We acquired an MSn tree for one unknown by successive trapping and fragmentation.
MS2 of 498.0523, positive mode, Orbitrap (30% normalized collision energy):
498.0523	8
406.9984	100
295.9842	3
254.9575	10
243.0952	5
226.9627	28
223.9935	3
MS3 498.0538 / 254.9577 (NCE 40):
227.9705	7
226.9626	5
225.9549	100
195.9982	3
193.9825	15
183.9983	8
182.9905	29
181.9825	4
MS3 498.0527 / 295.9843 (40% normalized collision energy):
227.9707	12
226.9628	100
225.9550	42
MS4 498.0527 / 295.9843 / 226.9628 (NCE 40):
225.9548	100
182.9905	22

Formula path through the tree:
C24H21ClN3OS3+, minus C12H12NS gives C12H9ClN2OS2+
ADDUCT	[M]+
FORMULA	C24H21ClN3OS3+
SMILES	CCn1c(=Cc2scc[n+]2Cc2ccccc2)sc(=C2Sc3cc(Cl)ccc3N2C)c1=O
